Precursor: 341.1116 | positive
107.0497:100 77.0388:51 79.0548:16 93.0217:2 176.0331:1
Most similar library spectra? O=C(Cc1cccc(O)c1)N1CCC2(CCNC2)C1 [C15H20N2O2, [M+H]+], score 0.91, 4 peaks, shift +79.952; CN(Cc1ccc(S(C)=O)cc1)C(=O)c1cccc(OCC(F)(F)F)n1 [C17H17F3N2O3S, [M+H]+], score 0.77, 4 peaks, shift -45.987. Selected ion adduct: [M+H]+. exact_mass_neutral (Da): 340.1035. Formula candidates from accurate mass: C11H13FN8O4 (-0.2 ppm), C18H19ClF2O2 (+0.5 ppm), C16H15F3N2O3 (+2.5 ppm), C13H24O6S2 (+8.5 ppm); 88 CHNOPSFCl formulas within 10 ppm. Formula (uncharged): C16H15F3N2O3. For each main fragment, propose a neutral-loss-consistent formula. 107.0497 C7H7O+, 79.0548 C6H7+, 77.0388 C6H5+. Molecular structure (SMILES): CN(Cc1cccc(O)c1)C(=O)c1cccc(OCC(F)(F)F)n1. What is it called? N-[(3-hydroxyphenyl)methyl]-N-methyl-6-(2,2,2-trifluoroethoxy)pyridine-2-carboxamide. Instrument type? Bruker timsTOF Pro 2. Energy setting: 60 eV. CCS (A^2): 175.2.
